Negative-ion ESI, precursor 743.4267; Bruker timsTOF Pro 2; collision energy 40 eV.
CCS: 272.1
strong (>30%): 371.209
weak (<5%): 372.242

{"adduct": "[2M-H]-", "formula": "C20H28N4O3", "fragments": "371.209 C20H27N4O3-"}
